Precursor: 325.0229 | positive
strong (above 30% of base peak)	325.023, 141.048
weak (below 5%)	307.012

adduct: [M+H]+
formula: C14H13ClN2OS2
precursor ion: C14H14ClN2OS2+
fragments: 307.012 C14H12ClN2S2+, 141.048 C6H9N2S+
smiles: O=C(CSc1ccc(Cl)cc1)Nc1nc2c(s1)CCC2
instrument: Orbitrap ID-X
collision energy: NCE 20%
